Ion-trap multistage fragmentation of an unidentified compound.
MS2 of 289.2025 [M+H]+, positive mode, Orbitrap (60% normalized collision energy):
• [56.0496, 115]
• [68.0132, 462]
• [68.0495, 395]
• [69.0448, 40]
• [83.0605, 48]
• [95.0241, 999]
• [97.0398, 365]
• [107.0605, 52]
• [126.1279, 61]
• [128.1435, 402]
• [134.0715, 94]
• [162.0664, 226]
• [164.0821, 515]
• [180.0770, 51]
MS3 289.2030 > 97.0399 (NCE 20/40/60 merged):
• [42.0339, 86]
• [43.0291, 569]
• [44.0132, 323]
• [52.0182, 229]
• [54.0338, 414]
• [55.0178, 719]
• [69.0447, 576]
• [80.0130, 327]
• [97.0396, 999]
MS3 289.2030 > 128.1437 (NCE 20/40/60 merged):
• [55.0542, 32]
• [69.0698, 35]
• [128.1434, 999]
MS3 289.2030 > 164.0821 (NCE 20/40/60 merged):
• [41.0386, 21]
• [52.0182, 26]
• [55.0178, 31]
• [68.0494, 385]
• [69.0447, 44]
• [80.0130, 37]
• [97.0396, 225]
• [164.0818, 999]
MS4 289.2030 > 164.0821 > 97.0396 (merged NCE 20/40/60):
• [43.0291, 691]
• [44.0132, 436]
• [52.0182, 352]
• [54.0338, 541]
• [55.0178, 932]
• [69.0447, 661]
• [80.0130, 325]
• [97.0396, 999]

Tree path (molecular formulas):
C16H25N4O+ -(C8H7N3O)-> C8H18N+
C16H25N4O+ -(C8H15N)-> C8H10N3O+
Identify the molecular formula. C16H24N4O. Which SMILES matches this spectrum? CCC1(C)CCN(C(=O)c2cnc(C3CC3)nc2N)CC1.
